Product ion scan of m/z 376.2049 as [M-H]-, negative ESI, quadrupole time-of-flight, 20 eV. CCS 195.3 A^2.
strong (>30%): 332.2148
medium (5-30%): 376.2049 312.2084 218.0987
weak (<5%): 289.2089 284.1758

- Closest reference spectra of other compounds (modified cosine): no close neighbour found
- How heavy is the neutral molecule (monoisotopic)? 377.2115
- Based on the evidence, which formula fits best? C20H28FN3O3
- Label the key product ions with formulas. 332.2148 C19H27FN3O-, 312.2084 C19H26N3O-, 218.0987 C13H13FNO-
- Compound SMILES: CCN1CCN(c2ccc(F)cc2C(C)NC(=O)C2(C(=O)O)CCC2)CC1
